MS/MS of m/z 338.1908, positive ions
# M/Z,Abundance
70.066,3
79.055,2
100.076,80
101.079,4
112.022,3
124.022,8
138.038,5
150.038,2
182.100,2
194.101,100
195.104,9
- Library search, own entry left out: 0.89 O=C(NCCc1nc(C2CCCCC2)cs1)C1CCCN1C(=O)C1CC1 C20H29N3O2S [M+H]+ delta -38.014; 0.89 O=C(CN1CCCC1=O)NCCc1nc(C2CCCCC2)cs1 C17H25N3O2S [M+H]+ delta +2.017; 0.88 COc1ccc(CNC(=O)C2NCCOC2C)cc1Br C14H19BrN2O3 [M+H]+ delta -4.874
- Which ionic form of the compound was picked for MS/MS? [M+H]+
- Neutral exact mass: 337.1824
- Formula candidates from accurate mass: C15H32NO3PS (-1.6 ppm), C17H24F5N (+1.9 ppm), C17H27N3O2S (+3.3 ppm), C16H29ClFNO3 (+4.5 ppm), C15H29FNO4P (+5.0 ppm); 28 CHNOPSFCl formulas within 10 ppm
- Formula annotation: C17H27N3O2S
- Note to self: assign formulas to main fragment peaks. 194.101 C11H16NS+, 138.038 C7H8NS+, 124.022 C6H6NS+, 112.022 C5H6NS+, 100.076 C5H10NO+
- Which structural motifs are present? amide; tertiary amine; morpholine; thiazole
- Compound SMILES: c1(CCNC(=O)CN2CCOCC2)nc(C2CCCCC2)cs1
- Which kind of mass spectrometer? Bruker timsTOF Pro 2
- Which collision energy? 60 eV
- Collision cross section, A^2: 186.6
